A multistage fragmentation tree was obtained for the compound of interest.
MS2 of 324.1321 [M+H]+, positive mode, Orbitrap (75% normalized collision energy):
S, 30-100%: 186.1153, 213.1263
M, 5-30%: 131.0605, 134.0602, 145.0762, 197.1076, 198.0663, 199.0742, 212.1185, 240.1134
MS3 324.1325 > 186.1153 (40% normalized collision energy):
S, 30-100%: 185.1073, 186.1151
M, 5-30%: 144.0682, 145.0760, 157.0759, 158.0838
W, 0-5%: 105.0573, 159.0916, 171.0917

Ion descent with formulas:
C16H17F3N3O+ -(C4H3F3NO)-> C12H14N2+
FORMULA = C16H16F3N3O
SMILES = O=C(CC(F)(F)F)Nc1cccc(-c2cn3c(n2)CCCC3)c1
